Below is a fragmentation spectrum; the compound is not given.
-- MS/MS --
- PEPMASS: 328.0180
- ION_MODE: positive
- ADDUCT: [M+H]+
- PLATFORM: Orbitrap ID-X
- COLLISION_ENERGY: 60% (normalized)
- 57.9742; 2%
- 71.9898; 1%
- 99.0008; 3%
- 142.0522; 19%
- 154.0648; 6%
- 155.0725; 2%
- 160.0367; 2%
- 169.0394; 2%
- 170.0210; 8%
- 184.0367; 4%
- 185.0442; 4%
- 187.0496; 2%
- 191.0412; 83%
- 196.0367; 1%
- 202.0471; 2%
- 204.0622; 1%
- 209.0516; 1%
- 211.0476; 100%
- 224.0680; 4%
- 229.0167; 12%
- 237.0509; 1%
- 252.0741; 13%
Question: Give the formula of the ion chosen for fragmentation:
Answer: C13H9F3N3S2+
Question: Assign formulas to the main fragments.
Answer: 229.0167 C10H6F3NS+
Question: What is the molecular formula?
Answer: C13H8F3N3S2
Question: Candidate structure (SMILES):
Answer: c1(C)nnc(Sc2ccnc3cc(C(F)(F)F)ccc23)s1
